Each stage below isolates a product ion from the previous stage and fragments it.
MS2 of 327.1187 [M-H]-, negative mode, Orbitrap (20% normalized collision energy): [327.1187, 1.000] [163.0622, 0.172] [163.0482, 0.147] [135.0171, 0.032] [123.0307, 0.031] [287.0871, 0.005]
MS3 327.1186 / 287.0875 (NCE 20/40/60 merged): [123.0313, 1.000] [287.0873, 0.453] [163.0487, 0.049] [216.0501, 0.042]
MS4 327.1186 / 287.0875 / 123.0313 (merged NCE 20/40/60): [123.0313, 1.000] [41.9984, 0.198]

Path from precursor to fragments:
C13H14F3N6O-, minus C3H4 gives C10H10F3N6O-, minus C6H7F3N2 gives C4H3N4O-
Q: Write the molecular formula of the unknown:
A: C13H15F3N6O
Q: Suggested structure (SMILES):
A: CCn1cc(C(=O)Nc2nnc(C)n2C2CC2)c(C(F)(F)F)n1
